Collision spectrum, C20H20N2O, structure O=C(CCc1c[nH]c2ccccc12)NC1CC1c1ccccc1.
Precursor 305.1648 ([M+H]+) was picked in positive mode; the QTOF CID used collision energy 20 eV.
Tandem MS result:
91.055 ; intensité 61 [C7H7+]
117.070 ; intensité 363 [C9H9+]
130.066 ; intensité 999 [C9H8N+]
134.097 ; intensité 998 [C9H12N+]
156.081 ; intensité 21 [C11H10N+]
172.076 ; intensité 197 [C11H10NO+]
201.103 ; intensité 32 [C12H13N2O+]
246.129 ; intensité 25
305.165 ; intensité 23 [C20H21N2O+]
Collision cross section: 174.8
